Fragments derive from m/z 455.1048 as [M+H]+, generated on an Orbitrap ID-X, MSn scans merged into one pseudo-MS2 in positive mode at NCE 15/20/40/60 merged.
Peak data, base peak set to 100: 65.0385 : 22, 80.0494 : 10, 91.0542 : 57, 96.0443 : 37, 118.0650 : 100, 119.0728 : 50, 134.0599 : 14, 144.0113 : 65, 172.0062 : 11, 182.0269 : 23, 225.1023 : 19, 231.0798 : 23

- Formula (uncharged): C18H22N4O6S2
- Lost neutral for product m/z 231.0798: C9H8N2O3S
- Which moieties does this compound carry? amide; aniline nitrogen; sulfonamide; benzene ring; morpholine
- Inferred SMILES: Cn1cc(S(=O)(=O)N2CCOCC2)cc1C(=O)NS(=O)(=O)N1CCc2ccccc21
